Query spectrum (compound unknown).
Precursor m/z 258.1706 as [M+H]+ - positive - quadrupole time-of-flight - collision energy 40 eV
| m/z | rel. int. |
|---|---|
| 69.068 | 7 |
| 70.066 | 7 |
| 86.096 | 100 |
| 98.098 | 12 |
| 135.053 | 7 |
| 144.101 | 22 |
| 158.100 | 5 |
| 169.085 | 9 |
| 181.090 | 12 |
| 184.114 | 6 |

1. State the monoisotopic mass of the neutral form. 257.1627
2. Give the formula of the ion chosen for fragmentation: C13H24NO4+
3. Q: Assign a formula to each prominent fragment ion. 169.085 C9H13O3+, 144.101 C7H14NO2+, 98.098 C6H12N+, 86.096 C5H12N+, 70.066 C4H8N+
4. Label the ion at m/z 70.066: C4H8N+
5. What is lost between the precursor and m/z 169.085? C4H11NO
6. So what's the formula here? C13H23NO4
7. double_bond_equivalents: 3
8. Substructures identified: carboxylic acid, amide
9. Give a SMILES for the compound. CC(C)(C)C(NC(=O)COC1CCCC1)C(=O)O
